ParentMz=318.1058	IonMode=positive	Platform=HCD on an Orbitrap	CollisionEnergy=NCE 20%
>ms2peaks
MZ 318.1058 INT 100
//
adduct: [M+H]+
candidate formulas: C19H15N3S (-0.5 ppm), C21H16ClN (+4.4 ppm), C13H17ClF5N (+4.9 ppm); 28 CHNOPSFCl formulas within 5 ppm
formula: C19H15N3S
